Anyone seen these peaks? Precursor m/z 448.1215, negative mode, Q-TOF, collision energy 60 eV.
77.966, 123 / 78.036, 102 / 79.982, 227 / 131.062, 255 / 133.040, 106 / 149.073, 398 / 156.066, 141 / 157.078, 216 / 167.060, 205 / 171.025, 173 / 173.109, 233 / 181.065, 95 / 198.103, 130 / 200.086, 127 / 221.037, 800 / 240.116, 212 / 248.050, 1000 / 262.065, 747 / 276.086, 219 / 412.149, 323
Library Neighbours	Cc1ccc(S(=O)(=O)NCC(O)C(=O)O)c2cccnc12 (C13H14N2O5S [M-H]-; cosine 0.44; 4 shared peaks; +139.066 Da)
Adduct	[M+Cl]-
Candidate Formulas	C20H23N5O3S (-0.1 ppm), C16H28FNO8S (+0.3 ppm), C12H22ClF2N9O3 (+4.5 ppm), C16H29ClFN3O4S (-7.3 ppm); 141 CHNOPSFCl formulas within 10 ppm
Formula	C20H23N5O3S
Smiles	Cc1nn(-c2ccc(S(N)(=O)=O)cc2)c(C)c1CCC(=O)NCc1ccncc1
